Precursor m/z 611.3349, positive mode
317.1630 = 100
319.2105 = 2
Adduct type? [2M+Na]+
Molecular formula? C19H22N2O
Which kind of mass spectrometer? Bruker timsTOF Pro 2
Which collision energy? 20 eV
CCS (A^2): 245.2
